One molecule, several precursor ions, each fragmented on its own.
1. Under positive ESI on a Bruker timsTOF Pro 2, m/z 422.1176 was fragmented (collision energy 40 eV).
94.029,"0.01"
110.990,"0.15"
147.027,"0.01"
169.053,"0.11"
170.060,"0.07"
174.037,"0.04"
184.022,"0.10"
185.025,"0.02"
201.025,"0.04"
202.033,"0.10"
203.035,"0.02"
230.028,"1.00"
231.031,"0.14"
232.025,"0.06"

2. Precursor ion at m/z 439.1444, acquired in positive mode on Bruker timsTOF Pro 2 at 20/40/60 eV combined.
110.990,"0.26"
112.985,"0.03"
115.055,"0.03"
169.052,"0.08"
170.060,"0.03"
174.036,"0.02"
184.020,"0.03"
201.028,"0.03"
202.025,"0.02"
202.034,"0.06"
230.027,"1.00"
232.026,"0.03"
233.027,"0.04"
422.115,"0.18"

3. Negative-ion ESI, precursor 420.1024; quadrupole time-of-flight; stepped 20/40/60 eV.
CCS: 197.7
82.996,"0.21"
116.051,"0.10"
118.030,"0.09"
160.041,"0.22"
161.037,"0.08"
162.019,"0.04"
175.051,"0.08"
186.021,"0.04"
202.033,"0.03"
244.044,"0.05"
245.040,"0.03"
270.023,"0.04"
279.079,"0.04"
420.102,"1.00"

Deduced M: 421.1103 from 422.1176 as [M+H]+; 421.1106 from 439.1444 as [M+NH4]+; 421.1097 from 420.1024 as [M-H]-.
- Write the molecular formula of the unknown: C22H19N3O4S
- Note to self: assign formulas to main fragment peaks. from the [M+NH4]+ precursor, 422.115 C22H20N3O4S+, 230.027 C12H8NO2S+, 202.034 C11H8NOS+, 110.990 C5H3OS+
- Deduced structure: CNC(=O)C1CN(C(=O)c2cccc(NC(=O)c3cccs3)c2)c2ccccc2O1
- What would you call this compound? N-methyl-4-[3-(thiophene-2-amido)benzoyl]-3,4-dihydro-2H-1,4-benzoxazine-2-carboxamide
